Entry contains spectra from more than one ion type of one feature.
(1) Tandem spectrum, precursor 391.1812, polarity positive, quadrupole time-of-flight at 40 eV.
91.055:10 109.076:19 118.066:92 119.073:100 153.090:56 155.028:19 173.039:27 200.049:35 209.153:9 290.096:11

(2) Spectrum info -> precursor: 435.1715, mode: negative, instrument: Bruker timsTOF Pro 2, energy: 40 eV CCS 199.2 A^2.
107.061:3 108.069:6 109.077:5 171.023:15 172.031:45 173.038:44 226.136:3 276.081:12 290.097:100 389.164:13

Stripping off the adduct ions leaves 390.1739 from 391.1812 as [M+H]+, 390.1733 from 435.1715 as [M+HCOO]-.
{"formula": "C19H26N4O3S", "fragments": "from the [M+H]+ precursor, 290.096 C14H16N3O2S+, 155.028 C6H7N2OS+, 119.073 C8H9N+, 118.066 C8H8N+, 109.076 C6H9N2+", "name": "N-tert-butyl-2-[4-(2,3-dihydro-1H-indole-1-sulfonyl)-3,5-dimethyl-1H-pyrazol-1-yl]acetamide", "smiles": "Cc1nn(CC(=O)NC(C)(C)C)c(C)c1S(=O)(=O)N1CCc2ccccc21"}
